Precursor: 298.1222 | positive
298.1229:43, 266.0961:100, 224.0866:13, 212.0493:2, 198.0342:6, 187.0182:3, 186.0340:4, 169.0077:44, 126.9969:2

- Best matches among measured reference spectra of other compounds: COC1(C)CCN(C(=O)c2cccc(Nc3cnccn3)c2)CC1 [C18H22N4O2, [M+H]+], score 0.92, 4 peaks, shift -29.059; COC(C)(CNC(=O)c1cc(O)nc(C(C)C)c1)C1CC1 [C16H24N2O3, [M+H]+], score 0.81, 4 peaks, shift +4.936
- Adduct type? [M+H]+
- Theoretical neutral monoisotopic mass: 297.1147
- Which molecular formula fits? C13H19N3O3S
- Peak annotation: 266.0961 C12H16N3O2S+, 224.0866 C10H14N3OS+, 169.0077 C6H5N2O2S+
- Output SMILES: COC1CCCN(C(=O)c2csc(NC(C)=O)n2)CC1
- MS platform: Bruker timsTOF Pro 2
- Energy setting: 20 eV
- CCS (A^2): 165.2
